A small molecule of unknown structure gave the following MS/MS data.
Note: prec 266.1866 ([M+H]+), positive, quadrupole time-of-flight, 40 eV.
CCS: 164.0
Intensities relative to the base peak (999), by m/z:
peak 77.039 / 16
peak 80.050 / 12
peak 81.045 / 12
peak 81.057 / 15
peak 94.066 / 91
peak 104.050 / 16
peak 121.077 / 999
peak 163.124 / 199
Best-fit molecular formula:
C14H23N3O2
Q: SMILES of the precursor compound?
CCOCC(=O)NC1CCCc2cn(C(C)C)nc21
